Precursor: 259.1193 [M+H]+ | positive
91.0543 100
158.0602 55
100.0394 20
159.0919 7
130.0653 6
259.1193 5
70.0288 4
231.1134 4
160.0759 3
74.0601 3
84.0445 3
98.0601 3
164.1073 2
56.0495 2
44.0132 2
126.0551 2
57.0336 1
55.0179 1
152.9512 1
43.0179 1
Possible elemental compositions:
C13H14N4O2 (+1.3 ppm), C9H19FO7 (+2.1 ppm), C8H15ClN8 (+4.7 ppm); 8 CHNOPSFCl formulas within 5 ppm
Formula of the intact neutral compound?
C13H14N4O2
Putative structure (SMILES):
O=C(c1cn(Cc2ccccc2)nn1)N1CC(O)C1
Instrument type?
Orbitrap ID-X
Collision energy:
20% (normalized)
